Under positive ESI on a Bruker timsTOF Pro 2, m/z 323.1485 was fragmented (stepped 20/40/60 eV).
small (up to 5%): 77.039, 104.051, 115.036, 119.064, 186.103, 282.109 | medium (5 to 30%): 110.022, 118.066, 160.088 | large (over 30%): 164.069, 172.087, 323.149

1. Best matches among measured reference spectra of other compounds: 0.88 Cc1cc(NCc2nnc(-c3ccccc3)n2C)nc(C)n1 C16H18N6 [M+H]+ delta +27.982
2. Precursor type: [M+H]+
3. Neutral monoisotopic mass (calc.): 322.1405
4. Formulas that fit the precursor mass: C16H17F3N4 (+2.1 ppm), C14H14N10 (+2.9 ppm), C10H19FN6O5 (+3.5 ppm), C11H23F4N2O2P (-6.5 ppm), C9H22F3N4O3P (+9.5 ppm); 40 CHNOPSFCl formulas within 10 ppm
5. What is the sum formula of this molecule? C16H17F3N4
6. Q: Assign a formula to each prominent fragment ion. 172.087 C10H10N3+, 164.069 C7H9F3N+, 160.088 C9H10N3+, 115.036 C6H5F2+
7. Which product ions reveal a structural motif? 77.039 = phenyl
8. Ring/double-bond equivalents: 9
9. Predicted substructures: tertiary amine, benzene ring, pyrrolidine, trifluoromethyl
10. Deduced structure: Cn1c(CN2CC3CC2(C(F)(F)F)C3)nnc1-c1ccccc1
11. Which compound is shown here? 2-[(4-methyl-5-phenyl-4H-1,2,4-triazol-3-yl)methyl]-1-(trifluoromethyl)-2-azabicyclo[2.1.1]hexane
